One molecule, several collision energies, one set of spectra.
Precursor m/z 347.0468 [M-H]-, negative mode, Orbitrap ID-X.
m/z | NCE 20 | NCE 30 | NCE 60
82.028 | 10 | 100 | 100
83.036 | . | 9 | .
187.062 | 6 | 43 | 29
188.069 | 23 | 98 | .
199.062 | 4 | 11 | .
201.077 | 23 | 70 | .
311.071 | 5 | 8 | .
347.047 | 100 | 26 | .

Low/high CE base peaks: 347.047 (C16H13Cl2N4O-) / 82.028 (C2H2N4-).
Exercise: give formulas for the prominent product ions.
201.077 C10H9N4O-; 188.069 C9H8N4O-; 187.062 C9H7N4O-; 82.028 C2H2N4-
Determine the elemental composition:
C16H14Cl2N4O
Structure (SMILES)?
Clc1ccc(COc2cccc(CNc3ncn[nH]3)c2)c(Cl)c1
Title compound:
N-{3-[(2,4-dichlorobenzyl)oxy]benzyl}-1H-1,2,4-triazol-3-amine
